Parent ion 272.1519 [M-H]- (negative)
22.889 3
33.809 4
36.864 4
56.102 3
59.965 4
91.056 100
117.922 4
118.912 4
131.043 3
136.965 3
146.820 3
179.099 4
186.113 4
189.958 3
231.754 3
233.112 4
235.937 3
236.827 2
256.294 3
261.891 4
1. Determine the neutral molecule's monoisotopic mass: 273.1590
2. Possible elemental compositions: C14H19N5O (+0.8 ppm), C14H27NS2 (+2.5 ppm), C13H23NO5 (+5.7 ppm), C13H24ClN3O (-5.9 ppm), C8H21F2N5O3 (-7.6 ppm); 9 CHNOPSFCl formulas within 10 ppm
3. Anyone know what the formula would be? C14H19N5O
4. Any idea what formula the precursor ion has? C14H18N5O-
5. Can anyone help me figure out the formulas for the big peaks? 91.056 C7H7-
6. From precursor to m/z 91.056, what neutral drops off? C7H11N5O
7. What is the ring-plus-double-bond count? 8
8. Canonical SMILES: CC(C)(C)Cc1ccccc1C(=O)NCc1nnn[nH]1
9. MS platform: Bruker timsTOF Pro 2
10. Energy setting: 60 eV
11. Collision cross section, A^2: 171.5
